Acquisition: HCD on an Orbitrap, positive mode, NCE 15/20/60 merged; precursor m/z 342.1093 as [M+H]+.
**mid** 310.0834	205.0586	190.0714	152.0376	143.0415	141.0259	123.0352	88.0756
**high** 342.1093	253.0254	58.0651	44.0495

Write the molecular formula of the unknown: C12H18F3N3O3S
Can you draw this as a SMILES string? CCNc1ncc(S(=O)(=O)N(C)CCOC)cc1C(F)(F)F
